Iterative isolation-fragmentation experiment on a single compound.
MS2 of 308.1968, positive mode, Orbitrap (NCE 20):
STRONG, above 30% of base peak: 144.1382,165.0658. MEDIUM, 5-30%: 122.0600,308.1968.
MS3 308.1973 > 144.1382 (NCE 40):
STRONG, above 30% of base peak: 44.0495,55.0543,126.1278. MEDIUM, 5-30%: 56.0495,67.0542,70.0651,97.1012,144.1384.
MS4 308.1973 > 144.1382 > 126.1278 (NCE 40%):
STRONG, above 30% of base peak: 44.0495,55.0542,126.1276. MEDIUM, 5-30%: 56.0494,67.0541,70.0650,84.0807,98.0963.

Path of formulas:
C16H26N3O3+ -(C8H8N2O2)-> C8H18NO+ -(H2O)-> C8H16N+
Question: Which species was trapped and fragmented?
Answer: [M+H]+
Question: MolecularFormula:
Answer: C16H25N3O3
Question: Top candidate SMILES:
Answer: c1(CNC(=O)N2CCC(O)CC(C)(C)C2)ccc(OC)cn1
